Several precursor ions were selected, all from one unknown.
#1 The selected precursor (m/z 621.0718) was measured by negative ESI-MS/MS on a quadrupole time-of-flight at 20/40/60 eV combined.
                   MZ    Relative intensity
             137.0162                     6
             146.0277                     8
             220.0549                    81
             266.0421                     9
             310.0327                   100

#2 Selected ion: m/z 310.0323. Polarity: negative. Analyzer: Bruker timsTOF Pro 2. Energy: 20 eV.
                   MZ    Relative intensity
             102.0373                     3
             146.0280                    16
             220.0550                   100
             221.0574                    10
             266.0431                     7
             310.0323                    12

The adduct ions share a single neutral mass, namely 311.0395 from 621.0718 as [2M-H]-, 311.0396 from 310.0323 as [M-H]-.
formula	C12H13N3O3S2
fragments	from the [2M-H]- precursor, 310.0327 C12H12N3O3S2-; 220.0549 C10H10N3OS-; 146.0277 C5H8NO2S-
smiles	O=C(Cc1cn2ccsc2n1)NC1(C(=O)O)CCSC1
name	3-(2-{imidazo[2,1-b][1,3]thiazol-6-yl}acetamido)thiolane-3-carboxylic acid
